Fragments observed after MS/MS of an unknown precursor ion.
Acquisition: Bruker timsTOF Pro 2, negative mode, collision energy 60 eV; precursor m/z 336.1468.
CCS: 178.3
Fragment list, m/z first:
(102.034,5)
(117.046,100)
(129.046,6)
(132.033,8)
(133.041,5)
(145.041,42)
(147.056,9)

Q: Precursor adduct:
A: [M-H]-
Q: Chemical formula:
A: C18H19N5O2
Q: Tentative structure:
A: CC(C(=O)N1CC(=O)Nc2ccccc21)N1CCc2cncnc2C1
